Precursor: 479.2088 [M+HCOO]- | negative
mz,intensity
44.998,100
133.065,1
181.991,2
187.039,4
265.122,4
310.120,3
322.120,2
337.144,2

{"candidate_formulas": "C24H31FO6 (+0.3 ppm), C23H26F4N4 (+2.8 ppm), C27H30O5 (+2.9 ppm), C16H30N6O8 (-4.4 ppm), C24H34O5S (-4.8 ppm); 73 CHNOPSFCl formulas within 5 ppm", "formula": "C24H31FO6", "class": "Hydroxysteroids", "smiles": "CC1(C)OC2CC3C4CCC5=CC(=O)C=CC5(C)C4(F)C(O)CC3(C)C2(C(=O)CO)O1", "name": "Triamcinolone acetonide", "instrument": "Orbitrap ID-X", "collision_energy": "NCE 60%"}
